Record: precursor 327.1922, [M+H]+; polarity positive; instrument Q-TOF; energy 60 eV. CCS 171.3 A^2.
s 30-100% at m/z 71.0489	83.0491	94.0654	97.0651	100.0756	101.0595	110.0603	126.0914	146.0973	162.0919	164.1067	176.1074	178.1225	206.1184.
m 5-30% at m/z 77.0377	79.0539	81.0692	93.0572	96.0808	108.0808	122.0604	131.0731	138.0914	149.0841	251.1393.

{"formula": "C16H26N2O5", "smiles": "CCOC1(C(=O)N2CC3COCCC3(C(N)=O)C2)CCOCC1", "name": "(3aR,7aR)-2-(4-ethoxyoxane-4-carbonyl)-octahydropyrano[3,4-c]pyrrole-7a-carboxamide"}
